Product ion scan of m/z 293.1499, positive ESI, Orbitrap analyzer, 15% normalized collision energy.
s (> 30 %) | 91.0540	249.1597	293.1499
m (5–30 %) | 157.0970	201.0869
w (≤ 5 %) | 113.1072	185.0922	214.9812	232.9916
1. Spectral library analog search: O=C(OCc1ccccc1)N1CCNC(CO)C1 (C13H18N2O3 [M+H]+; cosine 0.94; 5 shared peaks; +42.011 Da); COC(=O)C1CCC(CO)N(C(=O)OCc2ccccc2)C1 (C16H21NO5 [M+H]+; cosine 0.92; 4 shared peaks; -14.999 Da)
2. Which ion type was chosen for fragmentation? [M+H]+
3. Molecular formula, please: C15H20N2O4
4. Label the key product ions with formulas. 249.1597 C14H21N2O2+, 157.0970 C7H13N2O2+, 91.0540 C7H7+
5. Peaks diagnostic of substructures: 91.0540 = benzyl/tropylium
6. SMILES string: O=C(O)CN1CCCN(C(=O)OCc2ccccc2)CC1
